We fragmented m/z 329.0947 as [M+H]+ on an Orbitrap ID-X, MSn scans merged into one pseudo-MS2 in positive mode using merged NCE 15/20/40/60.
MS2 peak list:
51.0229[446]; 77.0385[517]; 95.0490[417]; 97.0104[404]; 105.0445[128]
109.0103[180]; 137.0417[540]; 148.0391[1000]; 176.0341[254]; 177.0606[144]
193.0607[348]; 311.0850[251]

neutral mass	328.0882
candidate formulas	C15H18F2N2S2 (-1.6 ppm), C17H16N2O3S (-2.3 ppm), C11H21ClN2O5S (+4.4 ppm), C10H21N2O6PS (+5.0 ppm); 41 CHNOPSFCl formulas within 5 ppm
formula	C17H16N2O3S
precursor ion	C17H17N2O3S+
fragments	193.0607 C9H9N2O3+, 176.0341 C9H6NO3+, 148.0391 C8H6NO2+, 137.0417 C8H9S+, 97.0104 C5H5S+, 95.0490 C6H7O+, 77.0385 C6H5+, 51.0229 C4H3+
smiles	O=C(Cn1c(=O)oc2ccccc21)NCC1(c2ccsc2)CC1
